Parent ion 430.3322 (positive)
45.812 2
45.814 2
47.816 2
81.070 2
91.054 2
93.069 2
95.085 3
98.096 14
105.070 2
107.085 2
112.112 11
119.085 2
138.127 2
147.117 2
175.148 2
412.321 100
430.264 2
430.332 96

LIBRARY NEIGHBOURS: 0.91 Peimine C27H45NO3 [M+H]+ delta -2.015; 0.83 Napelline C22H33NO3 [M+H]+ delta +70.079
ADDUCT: [M+H]+
NEUTRAL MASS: 429.3243
FORMULA: C27H43NO3
SMILES: CC1CCC2N(C1)CC1C3CC4C(CC(=O)C5CC(O)CCC54C)C3CCC1C2(C)O
INSTRUMENT: Orbitrap ID-X
COLLISION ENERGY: stepped or merged NCE 20/45/60
